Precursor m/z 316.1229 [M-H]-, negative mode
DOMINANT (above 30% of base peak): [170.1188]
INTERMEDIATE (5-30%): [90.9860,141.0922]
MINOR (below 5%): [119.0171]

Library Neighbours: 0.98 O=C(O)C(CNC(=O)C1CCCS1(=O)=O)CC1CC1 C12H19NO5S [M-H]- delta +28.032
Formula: C14H23NO5S
Fragments: 170.1188 C9H16NO2-; 141.0922 C8H13O2-; 119.0171 C4H7O2S-; 90.9860 C2H3O2S-
Groups: carboxylic acid, amide, sulfone
Smiles: O=C(O)C(CNC(=O)C1CCCS1(=O)=O)C1CCCCC1
Instrument: Bruker timsTOF Pro 2
Collision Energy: 40 eV
Ccs: 175.4
